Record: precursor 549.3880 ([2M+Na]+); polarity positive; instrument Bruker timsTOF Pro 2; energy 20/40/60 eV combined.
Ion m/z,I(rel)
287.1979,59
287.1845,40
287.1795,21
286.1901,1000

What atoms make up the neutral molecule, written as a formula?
C15H25N3O
Write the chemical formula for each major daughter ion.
286.1901 C15H25N3NaO+
Hydrogen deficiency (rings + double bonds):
5
Proposed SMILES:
CC(C)C1CCCN(C(=O)CCc2c[nH]cn2)CC1
